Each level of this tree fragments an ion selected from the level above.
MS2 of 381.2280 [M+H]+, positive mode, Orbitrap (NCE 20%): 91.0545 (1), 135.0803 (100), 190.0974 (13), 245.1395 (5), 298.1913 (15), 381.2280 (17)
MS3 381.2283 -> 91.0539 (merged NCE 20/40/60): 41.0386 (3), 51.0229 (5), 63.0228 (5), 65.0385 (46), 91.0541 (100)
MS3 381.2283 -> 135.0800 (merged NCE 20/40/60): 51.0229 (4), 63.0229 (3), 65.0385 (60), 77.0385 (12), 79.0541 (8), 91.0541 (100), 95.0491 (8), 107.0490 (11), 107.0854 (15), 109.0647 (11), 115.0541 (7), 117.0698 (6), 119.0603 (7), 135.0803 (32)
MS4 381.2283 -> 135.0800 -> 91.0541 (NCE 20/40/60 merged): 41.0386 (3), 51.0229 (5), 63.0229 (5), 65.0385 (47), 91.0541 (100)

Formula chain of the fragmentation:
C22H29N4O2+ -(C15H22N4O2)-> C7H7+
C22H29N4O2+ -(C13H18N4O)-> C9H11O+ -(C2H4O)-> C7H7+
What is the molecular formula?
C22H28N4O2
Identify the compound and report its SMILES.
CCOc1ccccc1CNC1CCN(c2ccc(C(=O)NC3CC3)cn2)C1
Proposed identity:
N-CYCLOPROPYL-6-(3-{[(2-ETHOXYPHENYL)METHYL]AMINO}PYRROLIDIN-1-YL)PYRIDINE-3-CARBOXAMIDE
